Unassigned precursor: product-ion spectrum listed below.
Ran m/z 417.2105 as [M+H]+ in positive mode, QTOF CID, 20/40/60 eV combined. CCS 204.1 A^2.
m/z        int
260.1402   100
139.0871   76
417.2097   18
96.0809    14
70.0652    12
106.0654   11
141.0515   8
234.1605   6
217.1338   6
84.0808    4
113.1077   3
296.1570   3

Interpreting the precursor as [M+H]+ gives M = 417.2105 - 1.0073, i.e. 416.2032 Da.
Candidate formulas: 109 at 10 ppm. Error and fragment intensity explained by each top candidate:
C17H24N10O3 -0.1 ppm, 100%
C15H26F2N10S +0.4 ppm, 100%
C19H27F3N4O3 -0.7 ppm, 100%
C22H26F2N4O2 +2.0 ppm, 100%
C22H26F2N4O2 or C17H24N10O3? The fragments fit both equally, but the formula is C22H26F2N4O2 (+2.0 ppm, RDBE 11).
Can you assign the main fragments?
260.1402 C14H18N3O2+, loss of C8H9F2N
234.1605 C13H20N3O+, loss of C9H7F2NO
141.0515 C8H7F2+, loss of C14H20N4O2
139.0871 C7H11N2O+, loss of C15H16F2N2O
106.0654 C7H8N+, loss of C15H19F2N3O2
96.0809 C6H10N+, loss of C16H17F2N3O2
70.0652 C4H8N+, loss of C18H19F2N3O2
Pieces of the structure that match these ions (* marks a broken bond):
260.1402 *C(=O)NC1CCN(CC(=O)Nc2ccccc2)CC1
234.1605 *NC1CCN(CC(=O)Nc2ccccc2)CC1
141.0515 *C(C)c1ccc(F)c(F)c1
96.0809 *CN1CCC(*)CC1
The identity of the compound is C(C(=O)Nc1ccccc1)N1CCC(NC(=O)NC(C)c2ccc(F)c(F)c2)CC1, formula C22H26F2N4O2.
